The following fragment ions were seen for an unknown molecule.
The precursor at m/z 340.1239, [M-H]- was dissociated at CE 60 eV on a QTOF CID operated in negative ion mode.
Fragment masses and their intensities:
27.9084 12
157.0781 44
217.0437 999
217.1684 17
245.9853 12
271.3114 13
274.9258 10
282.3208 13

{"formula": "C17H19N5OS", "smiles": "Cc1c(-c2ccccc2)[nH]c(SCc2n[nH]c(C(C)C)n2)nc1=O"}
